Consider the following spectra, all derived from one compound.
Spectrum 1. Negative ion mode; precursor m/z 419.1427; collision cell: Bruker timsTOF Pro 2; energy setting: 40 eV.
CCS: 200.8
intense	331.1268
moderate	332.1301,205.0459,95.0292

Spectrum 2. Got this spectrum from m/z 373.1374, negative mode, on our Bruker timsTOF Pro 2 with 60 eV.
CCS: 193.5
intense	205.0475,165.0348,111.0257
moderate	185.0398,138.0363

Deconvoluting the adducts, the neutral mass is 374.1445 from 419.1427 as [M+HCOO]-, 374.1447 from 373.1374 as [M-H]-.
Q: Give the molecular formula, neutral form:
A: C20H20F2N2O3
Q: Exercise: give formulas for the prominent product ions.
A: from the [M-H]- precursor, 205.0475 C12H7F2O-; 165.0348 C12H5O-; 138.0363 C7H5FNO-; 111.0257 C6H4FO-
Q: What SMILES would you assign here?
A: c1ccc(Oc2ccc(CNC(=O)C3CCCN3C(C)=O)cc2F)c(F)c1
